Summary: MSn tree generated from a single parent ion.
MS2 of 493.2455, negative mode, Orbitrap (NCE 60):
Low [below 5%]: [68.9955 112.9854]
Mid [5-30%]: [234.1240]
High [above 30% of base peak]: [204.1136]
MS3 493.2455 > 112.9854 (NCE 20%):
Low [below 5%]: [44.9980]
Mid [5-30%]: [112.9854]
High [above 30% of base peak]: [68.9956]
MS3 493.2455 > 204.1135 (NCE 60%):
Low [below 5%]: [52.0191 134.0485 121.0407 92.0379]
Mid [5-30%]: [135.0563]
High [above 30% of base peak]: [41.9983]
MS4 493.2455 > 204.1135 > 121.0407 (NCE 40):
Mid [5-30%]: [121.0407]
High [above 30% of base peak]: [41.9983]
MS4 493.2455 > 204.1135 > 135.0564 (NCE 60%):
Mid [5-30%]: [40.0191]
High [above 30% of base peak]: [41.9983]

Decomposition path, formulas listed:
C27H33N4O5- -(C16H19NO4)-> C11H14N3O- -(C5H9N)-> C6H5N2O-
C27H33N4O5- -(C16H19NO4)-> C11H14N3O- -(C4H7N)-> C7H7N2O-
ADDUCT: [M-H]-
FORMULA: C27H34N4O5
NAME: NVP-TNKS656
SMILES: COc1ccc(C(=O)C2CCN(CC(=O)N(Cc3nc4c(c(=O)[nH]3)COCC4)CC3CC3)CC2)cc1
